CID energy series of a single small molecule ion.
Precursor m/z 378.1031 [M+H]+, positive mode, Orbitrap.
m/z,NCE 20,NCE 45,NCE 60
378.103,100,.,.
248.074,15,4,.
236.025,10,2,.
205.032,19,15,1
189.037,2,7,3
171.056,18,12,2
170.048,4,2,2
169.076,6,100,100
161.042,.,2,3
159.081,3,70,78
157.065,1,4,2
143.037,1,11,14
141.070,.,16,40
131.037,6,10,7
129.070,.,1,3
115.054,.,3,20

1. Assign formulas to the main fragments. 248.074 C13H14NO2S+; 236.025 C7H11ClN3O2S+; 205.032 C11H9O2S+; 143.037 C6H8ClN2+; 141.070 C11H9+
2. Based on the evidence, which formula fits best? C18H20ClN3O2S
3. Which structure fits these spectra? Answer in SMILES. Cc1ccc2cc(S(=O)(=O)NCCn3nc(C)c(Cl)c3C)ccc2c1
